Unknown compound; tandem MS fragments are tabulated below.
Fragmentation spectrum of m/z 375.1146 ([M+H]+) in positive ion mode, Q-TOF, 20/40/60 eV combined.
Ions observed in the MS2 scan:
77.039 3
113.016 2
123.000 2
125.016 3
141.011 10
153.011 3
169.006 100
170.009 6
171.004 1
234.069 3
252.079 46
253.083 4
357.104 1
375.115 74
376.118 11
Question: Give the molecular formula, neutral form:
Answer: C16H23ClN2O4S
Question: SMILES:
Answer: CCCS(=O)(=O)NC1CCN(Cc2cc(C(=O)O)ccc2Cl)CC1
